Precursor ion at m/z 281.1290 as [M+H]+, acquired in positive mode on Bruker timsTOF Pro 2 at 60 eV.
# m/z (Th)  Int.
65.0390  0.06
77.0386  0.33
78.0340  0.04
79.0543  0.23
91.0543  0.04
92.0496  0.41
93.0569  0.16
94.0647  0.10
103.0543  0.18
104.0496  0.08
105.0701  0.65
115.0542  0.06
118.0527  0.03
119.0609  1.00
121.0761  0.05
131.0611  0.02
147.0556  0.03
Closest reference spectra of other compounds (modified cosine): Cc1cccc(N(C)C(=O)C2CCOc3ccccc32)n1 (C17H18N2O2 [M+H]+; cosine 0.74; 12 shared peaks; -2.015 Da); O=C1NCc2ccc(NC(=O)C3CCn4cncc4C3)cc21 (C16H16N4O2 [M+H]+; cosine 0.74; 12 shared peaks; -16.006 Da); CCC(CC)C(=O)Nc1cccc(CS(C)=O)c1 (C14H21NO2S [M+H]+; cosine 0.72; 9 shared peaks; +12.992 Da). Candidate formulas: C17H16N2O2 (+1.9 ppm), C9H17F5N2O2 (+2.5 ppm), C7H14F2N8O2 (+3.4 ppm), C10H13FN8O (+7.5 ppm); 23 CHNOPSFCl formulas within 10 ppm. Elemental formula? C17H16N2O2. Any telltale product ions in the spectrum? 77.0386 = phenyl. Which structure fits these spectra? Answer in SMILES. c1ccc2c(n1)CN(C(=O)C1Cc3c(C)cccc3O1)C2. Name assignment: 6-(4-methyl-2,3-dihydro-1-benzofuran-2-carbonyl)-5H,6H,7H-pyrrolo[3,4-b]pyridine.
